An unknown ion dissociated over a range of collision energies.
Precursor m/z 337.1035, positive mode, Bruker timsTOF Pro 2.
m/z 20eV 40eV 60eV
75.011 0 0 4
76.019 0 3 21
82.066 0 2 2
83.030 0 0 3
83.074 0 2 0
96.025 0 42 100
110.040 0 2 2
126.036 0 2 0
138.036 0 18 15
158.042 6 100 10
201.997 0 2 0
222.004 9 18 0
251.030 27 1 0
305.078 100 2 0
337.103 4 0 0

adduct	[M+H]+
fragments	305.078 C12H15F2N2O3S+; 251.030 C8H9F2N2O3S+; 222.004 C7H6F2NO3S+; 158.042 C7H6F2NO+
formula	C13H18F2N2O4S
smiles	COC1CCCN(S(=O)(=O)c2cccnc2OCC(F)F)C1
